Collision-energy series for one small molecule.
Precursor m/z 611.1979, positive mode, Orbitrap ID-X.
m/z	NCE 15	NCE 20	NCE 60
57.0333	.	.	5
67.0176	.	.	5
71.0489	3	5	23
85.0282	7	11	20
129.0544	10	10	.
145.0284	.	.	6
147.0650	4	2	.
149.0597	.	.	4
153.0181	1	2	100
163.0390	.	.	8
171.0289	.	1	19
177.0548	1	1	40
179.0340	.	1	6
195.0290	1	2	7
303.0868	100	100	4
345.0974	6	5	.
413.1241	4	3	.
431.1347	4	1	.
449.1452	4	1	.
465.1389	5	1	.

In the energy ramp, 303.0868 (C16H15O6+) starts as the base peak and 153.0181 (C7H5O4+) ends as it.
Ionized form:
[M+H]+
Fragmentation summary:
303.0868 C16H15O6+; 177.0548 C10H9O3+; 171.0289 C7H7O5+; 153.0181 C7H5O4+; 129.0544 C6H9O3+; 85.0282 C4H5O2+; 71.0489 C4H7O+
Deduce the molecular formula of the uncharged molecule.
C28H34O15
Assigned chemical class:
Flavonoids / Flavonoid glycosides
Structural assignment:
C1(O)C(O)C(CO)OC(Oc2cc(O)c3c(c2)OC(c2ccc(OC)c(O)c2)CC3=O)C1OC1OC(C)C(O)C(O)C1O
Assigned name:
Neohesperidin
What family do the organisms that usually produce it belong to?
Rutaceae
